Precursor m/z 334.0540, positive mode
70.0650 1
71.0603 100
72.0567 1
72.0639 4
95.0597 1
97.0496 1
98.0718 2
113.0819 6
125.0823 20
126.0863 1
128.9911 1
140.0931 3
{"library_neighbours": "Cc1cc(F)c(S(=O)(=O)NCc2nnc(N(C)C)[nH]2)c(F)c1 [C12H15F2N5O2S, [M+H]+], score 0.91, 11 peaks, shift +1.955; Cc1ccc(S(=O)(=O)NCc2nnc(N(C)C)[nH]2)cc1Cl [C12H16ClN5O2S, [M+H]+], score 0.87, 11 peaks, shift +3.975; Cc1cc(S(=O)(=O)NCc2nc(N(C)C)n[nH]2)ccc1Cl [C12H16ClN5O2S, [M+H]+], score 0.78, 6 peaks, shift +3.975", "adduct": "[M+H]+", "formula": "C11H13ClFN5O2S", "groups": "sulfonamide; benzene ring; aryl fluoride; aryl chloride", "smiles": "CN(C)c1nnc(CNS(=O)(=O)c2cc(Cl)ccc2F)[nH]1", "instrument": "Bruker timsTOF Pro 2", "collision_energy": "60 eV", "ccs": "172.5"}
